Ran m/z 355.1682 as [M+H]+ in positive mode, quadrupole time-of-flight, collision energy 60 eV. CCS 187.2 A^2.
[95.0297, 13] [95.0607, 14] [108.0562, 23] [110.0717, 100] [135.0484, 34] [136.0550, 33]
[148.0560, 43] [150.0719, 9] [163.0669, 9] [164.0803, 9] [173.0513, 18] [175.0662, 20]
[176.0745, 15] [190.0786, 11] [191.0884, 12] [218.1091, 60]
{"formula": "C18H19FN6O", "fragments": "218.1091 C12H13FN3+, 176.0745 C10H9FN2+, 175.0662 C10H8FN2+, 173.0513 C10H6FN2+, 110.0717 C5H8N3+, 108.0562 C5H6N3+, 95.0607 C5H7N2+, 95.0297 C6H4F+", "groups": "lactam, benzene ring, pyrazole, aryl fluoride", "smiles": "Cc1cc(NC2CCN(c3cnn(C)c3)C2=O)nn1-c1cccc(F)c1"}
